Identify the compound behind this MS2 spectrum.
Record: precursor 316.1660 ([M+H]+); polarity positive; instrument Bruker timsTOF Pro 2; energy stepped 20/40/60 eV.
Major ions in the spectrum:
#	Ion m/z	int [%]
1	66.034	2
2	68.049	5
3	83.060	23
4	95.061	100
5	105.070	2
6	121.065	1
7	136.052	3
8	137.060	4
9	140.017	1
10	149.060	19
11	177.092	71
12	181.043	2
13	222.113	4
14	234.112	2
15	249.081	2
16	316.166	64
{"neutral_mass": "315.1583", "precursor_ion": "C17H22N3O3+", "fragments": "222.113 C12H16NO3+, 177.092 C11H13O2+, 149.060 C9H9O2+, 137.060 C8H9O2+, 95.061 C5H7N2+, 83.060 C4H7N2+, 68.049 C4H6N+", "formula": "C17H21N3O3", "rdbe": "9", "groups": "amide; benzene ring; pyrazole", "name": "2-(2,3-dihydro-1,4-benzodioxin-6-yl)-2-methyl-N-[(3-methyl-1H-pyrazol-4-yl)methyl]propanamide", "smiles": "O1CCOc2cc(C(C)(C)C(=O)NCc3c[nH]nc3C)ccc21"}
